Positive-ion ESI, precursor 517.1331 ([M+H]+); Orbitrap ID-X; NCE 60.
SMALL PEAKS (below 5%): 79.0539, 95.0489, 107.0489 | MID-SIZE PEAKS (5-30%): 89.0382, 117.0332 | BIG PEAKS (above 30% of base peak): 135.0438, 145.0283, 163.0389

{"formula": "C25H24O12", "precursor_ion": "C25H25O12+", "fragments": "163.0389 C9H7O3+; 145.0283 C9H5O2+; 135.0438 C8H7O2+", "rdbe": "14", "np_class": "Shikimates and Phenylpropanoids > Phenylpropanoids (C6-C3) > Cinnamic acids and derivatives", "smiles": "O=C(C=Cc1ccc(O)c(O)c1)OC1CC(O)(C(=O)O)CC(O)C1OC(=O)C=Cc1ccc(O)c(O)c1", "reported_from": "Ipomoea batatas, Cynara cardunculus, Coffea canephora and 36 more"}
